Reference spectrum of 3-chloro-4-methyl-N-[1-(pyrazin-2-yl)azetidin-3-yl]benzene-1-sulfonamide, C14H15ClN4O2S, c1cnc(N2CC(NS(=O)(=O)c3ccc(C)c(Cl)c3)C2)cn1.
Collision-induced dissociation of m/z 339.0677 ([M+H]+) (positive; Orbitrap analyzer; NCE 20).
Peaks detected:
strong (>30%): 339.068 [C14H16ClN4O2S+]
medium (5-30%): 134.071 [C7H8N3+] 108.055 [C5H6N3+]
weak (<5%): 122.071 [C6H8N3+]
